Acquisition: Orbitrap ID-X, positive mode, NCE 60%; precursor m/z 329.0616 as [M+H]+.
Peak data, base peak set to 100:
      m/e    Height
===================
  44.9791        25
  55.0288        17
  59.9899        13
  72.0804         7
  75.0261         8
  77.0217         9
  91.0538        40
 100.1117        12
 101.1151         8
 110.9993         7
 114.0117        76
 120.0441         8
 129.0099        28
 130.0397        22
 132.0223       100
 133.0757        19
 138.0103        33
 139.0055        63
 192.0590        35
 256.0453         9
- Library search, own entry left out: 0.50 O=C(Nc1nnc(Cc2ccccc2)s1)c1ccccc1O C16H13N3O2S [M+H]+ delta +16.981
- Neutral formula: C16H13ClN4S
- Structure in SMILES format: Clc1ccccc1C1Nn2c(Cc3ccccc3)nnc2S1
- Identify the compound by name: 3-benzyl-6-(2-chlorophenyl)-5,6-dihydro[1,2,4]triazolo[3,4-b][1,3,4]thiadiazole
